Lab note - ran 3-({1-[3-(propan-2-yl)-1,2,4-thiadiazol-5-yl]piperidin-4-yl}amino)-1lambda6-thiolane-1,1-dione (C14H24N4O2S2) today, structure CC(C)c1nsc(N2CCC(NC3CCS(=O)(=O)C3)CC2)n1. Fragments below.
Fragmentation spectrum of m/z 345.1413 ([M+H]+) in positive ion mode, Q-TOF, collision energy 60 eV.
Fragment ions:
# tall (>30%)
87.0013 [C2H3N2S+] 102.0374 [C4H8NS+] 114.0374 [C5H8NS+] 156.0595 [C6H10N3S+]
# medium (5-30%)
70.0655 [C4H8N+] 80.0496 [C5H6N+] 82.0654 [C5H8N+] 85.0110 [C4H5S+] 86.0061 [C3H4NS+] 87.0263 92.0498 [C6H6N+] 93.0451 108.0685 [C6H8N2+] 109.0764 [C6H9N2+] 113.0168 [C4H5N2S+] 141.0484 [C6H9N2S+] 158.0559 174.0587 [C7H12NO2S+] 182.0757 [C8H12N3S+] 210.1071 [C10H16N3S+]
CCS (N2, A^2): 174.8
